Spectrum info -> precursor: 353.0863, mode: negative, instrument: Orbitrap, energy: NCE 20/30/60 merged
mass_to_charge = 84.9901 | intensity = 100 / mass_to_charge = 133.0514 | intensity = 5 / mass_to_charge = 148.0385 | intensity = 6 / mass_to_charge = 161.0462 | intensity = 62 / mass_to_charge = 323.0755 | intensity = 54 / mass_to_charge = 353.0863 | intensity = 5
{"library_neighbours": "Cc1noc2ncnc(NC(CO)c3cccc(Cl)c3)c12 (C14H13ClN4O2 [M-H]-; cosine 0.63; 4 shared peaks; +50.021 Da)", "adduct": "[M-H]-", "neutral_mass": "354.0940", "formula": "C15H13F3N4O3", "rdbe": "10", "smiles": "FC(F)(F)Oc1ccccc1C(CO)Nc1ncnc2onc(C)c12"}
